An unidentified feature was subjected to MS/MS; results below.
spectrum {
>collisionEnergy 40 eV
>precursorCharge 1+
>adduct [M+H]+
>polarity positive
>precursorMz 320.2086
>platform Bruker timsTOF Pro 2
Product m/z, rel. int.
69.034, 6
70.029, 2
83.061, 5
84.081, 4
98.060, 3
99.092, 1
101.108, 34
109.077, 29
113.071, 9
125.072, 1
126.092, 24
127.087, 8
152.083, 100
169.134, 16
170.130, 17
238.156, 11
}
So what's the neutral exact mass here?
319.2008
Assignment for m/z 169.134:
C9H17N2O+
State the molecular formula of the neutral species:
C16H25N5O2
Ring/double-bond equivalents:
7
Structural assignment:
Cc1cnn(CCNC(=O)N2CCCN(C(=O)C3CC3)CC2)c1
